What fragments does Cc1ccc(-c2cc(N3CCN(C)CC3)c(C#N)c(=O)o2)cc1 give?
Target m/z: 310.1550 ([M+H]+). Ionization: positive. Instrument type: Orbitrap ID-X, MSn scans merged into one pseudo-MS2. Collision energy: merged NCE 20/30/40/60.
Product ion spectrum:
58.065|8 = C3H8N+
65.038|23 = C5H5+
85.076|21 = C4H9N2+
91.054|29 = C7H7+
119.049|60
119.060|10 = C7H7N2+
226.086|7 = C14H12NO2+
310.155|100 = C18H20N3O2+
